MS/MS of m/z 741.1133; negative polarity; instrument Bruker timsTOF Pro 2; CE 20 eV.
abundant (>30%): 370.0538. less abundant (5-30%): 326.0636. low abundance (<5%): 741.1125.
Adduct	[2M-H]-
Formula	C14H17N3O5S2
Smiles	Cc1sc(C(=O)O)cc1S(=O)(=O)Nc1cnn(C2CCOC2)c1C
